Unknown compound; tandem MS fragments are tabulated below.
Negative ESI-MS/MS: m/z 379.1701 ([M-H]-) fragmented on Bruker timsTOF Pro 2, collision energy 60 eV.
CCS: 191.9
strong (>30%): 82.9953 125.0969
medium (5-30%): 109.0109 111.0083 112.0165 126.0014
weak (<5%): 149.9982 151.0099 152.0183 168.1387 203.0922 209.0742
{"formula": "C19H28N2O4S", "smiles": "CC(C)CC(C)(CC(=O)O)C(=O)N1CCCN(C(=O)c2ccsc2)CC1"}
